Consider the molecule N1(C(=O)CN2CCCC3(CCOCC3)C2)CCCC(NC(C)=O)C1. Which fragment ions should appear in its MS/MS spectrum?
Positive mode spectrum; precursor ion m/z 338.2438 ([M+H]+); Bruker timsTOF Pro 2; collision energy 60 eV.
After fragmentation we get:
strong (>30%): 168.1385 [C10H18NO+] 123.0807 [C8H11O+]
medium (5-30%): 124.1124 [C8H14N+] 105.0704 [C8H9+] 95.0861 [C7H11+] 93.0704 [C7H9+] 91.0547 [C7H7+] 84.0812 [C5H10N+] 81.0705 [C6H9+] 79.0547 [C6H7+] 77.0391 [C6H5+]
Collision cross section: 184.7
